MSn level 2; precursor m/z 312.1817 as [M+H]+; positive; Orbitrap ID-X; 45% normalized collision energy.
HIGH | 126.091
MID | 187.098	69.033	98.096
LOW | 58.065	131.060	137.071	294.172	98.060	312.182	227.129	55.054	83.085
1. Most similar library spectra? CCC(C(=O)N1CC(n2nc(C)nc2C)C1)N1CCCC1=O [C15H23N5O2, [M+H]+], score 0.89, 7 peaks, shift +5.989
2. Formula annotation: C17H21N5O
3. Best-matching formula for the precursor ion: C17H22N5O+
4. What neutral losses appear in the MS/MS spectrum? H2O (water) to 294.172
5. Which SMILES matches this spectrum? Cc1nc(NC(C)CN2CCCC2=O)cc(-c2ccccn2)n1
